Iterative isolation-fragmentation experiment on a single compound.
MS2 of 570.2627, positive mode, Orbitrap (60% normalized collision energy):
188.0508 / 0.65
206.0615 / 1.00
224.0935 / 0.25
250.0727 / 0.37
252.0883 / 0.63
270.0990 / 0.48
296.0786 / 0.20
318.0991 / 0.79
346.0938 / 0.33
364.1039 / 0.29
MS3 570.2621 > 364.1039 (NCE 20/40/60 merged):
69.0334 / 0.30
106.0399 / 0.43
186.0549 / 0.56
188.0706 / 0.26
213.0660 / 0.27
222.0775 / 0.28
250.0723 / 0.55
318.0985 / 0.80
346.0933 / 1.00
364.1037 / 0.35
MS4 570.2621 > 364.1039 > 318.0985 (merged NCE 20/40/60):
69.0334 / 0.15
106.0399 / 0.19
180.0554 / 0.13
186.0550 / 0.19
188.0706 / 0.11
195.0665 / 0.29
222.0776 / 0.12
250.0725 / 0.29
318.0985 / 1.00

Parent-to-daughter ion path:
C31H33FN7O3+ -(C10H21FNO2)-> C21H12N6O+
{"adduct": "[M+H]+", "formula": "C31H32FN7O3", "smiles": "CN(C)C(=O)c1cc2cnc(Nc3ccc(NC(=O)C4(C(=O)Nc5ccc(F)cc5)CC4)cc3)nc2n1C1CCCC1", "name": "CDK9-IN-8"}
